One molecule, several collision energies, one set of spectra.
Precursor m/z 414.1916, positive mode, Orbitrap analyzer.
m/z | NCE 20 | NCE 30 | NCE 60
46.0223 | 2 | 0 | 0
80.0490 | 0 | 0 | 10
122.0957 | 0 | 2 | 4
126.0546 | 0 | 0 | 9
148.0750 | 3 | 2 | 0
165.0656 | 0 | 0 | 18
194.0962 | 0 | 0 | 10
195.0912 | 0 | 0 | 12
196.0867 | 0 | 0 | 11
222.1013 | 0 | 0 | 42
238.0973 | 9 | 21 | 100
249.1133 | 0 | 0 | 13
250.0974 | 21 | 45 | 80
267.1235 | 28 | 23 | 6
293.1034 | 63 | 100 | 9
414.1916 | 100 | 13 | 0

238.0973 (C14H12N3O+) becomes the base peak at high energy, while 414.1916 (C24H24N5O2+) holds that role at low energy.
{"adduct": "[M+H]+", "fragments": "293.1034 C16H13N4O2+; 267.1235 C15H15N4O+; 250.0974 C15H12N3O+; 249.1133 C15H13N4+; 238.0973 C14H12N3O+; 222.1013 C14H12N3+; 196.0867 C12H10N3+", "formula": "C24H23N5O2", "smiles": "CCc1cccc(NC(=O)N2CCc3nc4cc(-c5ccccc5)[nH]n4c(=O)c3C2)c1"}
